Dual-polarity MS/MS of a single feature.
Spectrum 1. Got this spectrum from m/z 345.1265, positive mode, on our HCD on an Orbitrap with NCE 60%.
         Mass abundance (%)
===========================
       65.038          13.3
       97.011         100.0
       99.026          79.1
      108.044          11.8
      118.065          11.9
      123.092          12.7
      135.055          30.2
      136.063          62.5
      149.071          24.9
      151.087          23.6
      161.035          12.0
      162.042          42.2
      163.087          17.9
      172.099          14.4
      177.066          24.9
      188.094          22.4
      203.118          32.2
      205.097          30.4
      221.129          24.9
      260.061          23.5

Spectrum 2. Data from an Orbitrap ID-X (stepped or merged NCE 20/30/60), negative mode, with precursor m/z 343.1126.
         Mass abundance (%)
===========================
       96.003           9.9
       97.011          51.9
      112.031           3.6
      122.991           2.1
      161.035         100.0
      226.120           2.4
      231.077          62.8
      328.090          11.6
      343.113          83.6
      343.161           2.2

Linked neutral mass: 344.1192 from 345.1265 as [M+H]+; 344.1199 from 343.1126 as [M-H]-
Which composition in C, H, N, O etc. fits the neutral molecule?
C18H20N2O3S
Product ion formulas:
from the [M-H]- precursor, 328.090 C17H16N2O3S-, 231.077 C12H11N2O3-, 161.035 C8H5N2O2-, 97.011 C5H5S-, 96.003 C5H4S-
Elucidated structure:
CN1C(=O)C(C)(C)COc2ccc(NC(=O)Cc3cccs3)cc21
